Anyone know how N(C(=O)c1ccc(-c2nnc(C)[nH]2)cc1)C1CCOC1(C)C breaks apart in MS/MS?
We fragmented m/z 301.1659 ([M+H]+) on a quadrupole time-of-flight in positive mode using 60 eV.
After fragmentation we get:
strong (>30%): 90.0341 [C6H4N+] 117.0451 158.0719 [C9H8N3+]
medium (5-30%): 103.0546 104.0496 [C7H6N+] 131.0609 160.0862 [C9H10N3+] 186.0678 [C10H8N3O+]
Collision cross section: 175.4
